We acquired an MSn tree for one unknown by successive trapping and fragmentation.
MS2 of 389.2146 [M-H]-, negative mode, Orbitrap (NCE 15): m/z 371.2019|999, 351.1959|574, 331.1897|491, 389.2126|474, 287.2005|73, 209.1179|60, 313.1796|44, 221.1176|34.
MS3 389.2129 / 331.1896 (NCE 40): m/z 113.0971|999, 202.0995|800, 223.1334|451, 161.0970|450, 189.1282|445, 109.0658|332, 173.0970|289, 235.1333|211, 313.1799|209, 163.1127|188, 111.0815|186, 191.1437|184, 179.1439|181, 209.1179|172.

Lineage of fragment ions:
C20H31F2O5-, minus F2H4O gives C20H27O4-
1. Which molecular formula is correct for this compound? C20H32F2O5
2. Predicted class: Lipids and lipid-like molecules > Fatty Acyls > Eicosanoids
3. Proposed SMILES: CCCCC(F)(F)C1(O)CCC2C(CC(=O)C2CCCCCCC(=O)O)O1
4. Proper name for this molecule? Lubiprostone
